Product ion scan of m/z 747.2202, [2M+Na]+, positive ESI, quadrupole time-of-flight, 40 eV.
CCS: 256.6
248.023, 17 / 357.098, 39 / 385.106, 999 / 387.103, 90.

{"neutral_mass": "362.1161", "formula": "C15H18N6O3S"}
